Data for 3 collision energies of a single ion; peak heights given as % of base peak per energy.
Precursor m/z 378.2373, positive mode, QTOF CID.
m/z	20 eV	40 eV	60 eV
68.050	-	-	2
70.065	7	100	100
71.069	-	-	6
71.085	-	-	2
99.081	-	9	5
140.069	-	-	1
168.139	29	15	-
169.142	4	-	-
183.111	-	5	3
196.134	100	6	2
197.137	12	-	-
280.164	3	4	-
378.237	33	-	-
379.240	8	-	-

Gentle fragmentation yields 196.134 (C11H18NO2+) as the main ion, while stronger fragmentation makes 70.065 (C4H8N+) the main ion.
ADDUCT	[M+H]+
FORMULA	C18H30F3N3O2
SMILES	CC(C)(C)CC(=O)N1CCCC1C(=O)N1CCCN(CC(F)(F)F)CC1
